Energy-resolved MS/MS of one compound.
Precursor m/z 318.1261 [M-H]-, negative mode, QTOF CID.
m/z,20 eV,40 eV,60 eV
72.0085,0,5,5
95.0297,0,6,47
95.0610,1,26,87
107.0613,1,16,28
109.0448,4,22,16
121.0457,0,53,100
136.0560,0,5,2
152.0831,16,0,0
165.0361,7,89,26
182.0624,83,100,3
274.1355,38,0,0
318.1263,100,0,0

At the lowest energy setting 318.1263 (C16H17FN3O3-) is the base peak; at the highest, 121.0457 (C8H6F-) is.
Note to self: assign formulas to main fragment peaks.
274.1355 C15H17FN3O-, 182.0624 C9H9FNO2-, 165.0361 C9H6FO2-, 152.0831 C7H10N3O-, 121.0457 C8H6F-, 109.0448 C7H6F-, 107.0613 C6H7N2-, 95.0610 C5H7N2-
Predicted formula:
C16H18FN3O3
Can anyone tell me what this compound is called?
2-[2-(3,5-dimethyl-1H-pyrazol-1-yl)acetamido]-3-(4-fluorophenyl)propanoic acid
Enter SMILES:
Cc1cc(C)n(CC(=O)NC(Cc2ccc(F)cc2)C(=O)O)n1
